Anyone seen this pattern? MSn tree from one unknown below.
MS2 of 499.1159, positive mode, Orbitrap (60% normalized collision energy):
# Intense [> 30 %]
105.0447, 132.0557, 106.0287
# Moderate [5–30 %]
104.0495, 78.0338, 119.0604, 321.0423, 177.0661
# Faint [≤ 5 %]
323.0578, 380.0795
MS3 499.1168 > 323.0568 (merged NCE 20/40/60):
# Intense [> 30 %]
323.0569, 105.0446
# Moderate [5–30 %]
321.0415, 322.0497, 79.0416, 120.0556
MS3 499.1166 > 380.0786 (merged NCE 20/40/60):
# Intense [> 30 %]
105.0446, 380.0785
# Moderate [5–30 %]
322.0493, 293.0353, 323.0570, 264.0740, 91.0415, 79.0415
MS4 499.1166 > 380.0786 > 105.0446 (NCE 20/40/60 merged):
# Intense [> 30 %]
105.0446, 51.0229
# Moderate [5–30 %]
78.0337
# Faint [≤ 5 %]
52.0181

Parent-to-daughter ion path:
C23H18F3N6O2S+ -(C9H8N2O2)-> C14H10F3N4S+
C23H18F3N6O2S+ -(C7H5NO)-> C16H13F3N5OS+ -(C10H8F3N3OS)-> C6H5N2+
adduct: [M+H]+
formula: C23H17F3N6O2S
smiles: C(Sc1nnc(-c2ccncc2)n1-c1cccc(C(F)(F)F)c1)C(=O)NC(=O)Nc1ccccc1
